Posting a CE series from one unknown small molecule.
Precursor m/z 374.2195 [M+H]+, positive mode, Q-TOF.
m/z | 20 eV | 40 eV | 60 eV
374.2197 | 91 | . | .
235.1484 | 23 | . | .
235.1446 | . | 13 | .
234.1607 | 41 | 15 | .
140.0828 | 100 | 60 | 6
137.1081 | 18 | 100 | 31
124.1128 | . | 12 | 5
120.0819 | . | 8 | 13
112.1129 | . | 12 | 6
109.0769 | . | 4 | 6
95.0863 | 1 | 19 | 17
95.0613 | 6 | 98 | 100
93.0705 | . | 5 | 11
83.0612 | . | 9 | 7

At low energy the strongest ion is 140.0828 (C6H10N3O+), but at high energy 95.0613 (C5H7N2+) outgrows it.
Q: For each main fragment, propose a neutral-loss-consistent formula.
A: 235.1446 C13H19N2O2+; 234.1607 C13H20N3O+; 140.0828 C6H10N3O+; 137.1081 C8H13N2+; 124.1128 C8H14N+; 120.0819 C8H10N+; 112.1129 C7H14N+; 95.0863 C7H11+
Q: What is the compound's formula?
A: C19H27N5O3
Q: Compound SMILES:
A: Cc1cnn(CC(=O)NC2(c3noc(C4CCOC4)n3)CCCCCC2)c1
Q: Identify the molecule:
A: 2-(4-methyl-1H-pyrazol-1-yl)-N-{1-[5-(oxolan-3-yl)-1,2,4-oxadiazol-3-yl]cycloheptyl}acetamide
